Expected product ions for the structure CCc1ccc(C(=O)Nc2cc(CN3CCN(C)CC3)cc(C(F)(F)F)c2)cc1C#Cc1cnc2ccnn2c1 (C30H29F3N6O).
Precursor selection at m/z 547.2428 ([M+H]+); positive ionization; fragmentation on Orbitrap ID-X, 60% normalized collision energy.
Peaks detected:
high (above 30% of base peak): [58.065 [C3H8N+] 200.032 [C9H5F3NO+]]
mid (5-30%): [56.049 [C3H6N+] 70.065 [C4H8N+] 98.084 [C5H10N2+] 99.091 [C5H11N2+] 100.099 [C5H12N2+] 232.087 [C15H10N3+] 246.103 [C16H12N3+] 247.111 274.098 [C17H12N3O+]]
low (below 5%): [84.068 [C4H8N2+] 132.055]
